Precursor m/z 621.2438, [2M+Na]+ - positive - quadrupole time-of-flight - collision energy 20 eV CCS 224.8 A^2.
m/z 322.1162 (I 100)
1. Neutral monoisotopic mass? 299.1270
2. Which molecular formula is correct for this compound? C16H17N3O3
